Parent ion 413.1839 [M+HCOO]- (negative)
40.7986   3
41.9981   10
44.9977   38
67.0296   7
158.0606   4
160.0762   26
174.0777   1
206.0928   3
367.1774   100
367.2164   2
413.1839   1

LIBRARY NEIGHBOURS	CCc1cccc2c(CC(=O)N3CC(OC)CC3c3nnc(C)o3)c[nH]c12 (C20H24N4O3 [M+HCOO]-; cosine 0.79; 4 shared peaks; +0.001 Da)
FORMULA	C20H24N4O3
FRAGMENTS	367.1774 C20H23N4O3-, 206.0928 C10H12N3O2-, 160.0762 C10H10NO-, 158.0606 C10H8NO-, 67.0296 C3H3N2-, 41.9981 CNO-
DIAGNOSTIC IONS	41.9981 = cyanate
GROUPS	amide; lactam; alcohol; benzene ring; pyrazole
SMILES	n1cccn1CC1CC(O)C(NC(=O)Cc2ccc3c(c2)CCC(=O)N3)C1
INSTRUMENT	Orbitrap ID-X
COLLISION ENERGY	merged NCE 15/20/60
